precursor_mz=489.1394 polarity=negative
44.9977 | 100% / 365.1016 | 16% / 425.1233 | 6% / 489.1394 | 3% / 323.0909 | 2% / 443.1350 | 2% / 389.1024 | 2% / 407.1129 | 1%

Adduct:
[M+HCOO]-
Formula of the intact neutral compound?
C24H25FO5S
Peak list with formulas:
425.1233 C24H22FO4S-; 365.1016 C22H18FO2S-
m/z 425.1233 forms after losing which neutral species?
CH4O3
What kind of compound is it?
Organic oxygen compounds > Organooxygen compounds > Carbohydrates and carbohydrate conjugates
Best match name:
Canagliflozin
Any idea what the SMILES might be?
Cc1ccc(C2OC(CO)C(O)C(O)C2O)cc1Cc1ccc(-c2ccc(F)cc2)s1
MS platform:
Orbitrap ID-X
CE:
NCE 20
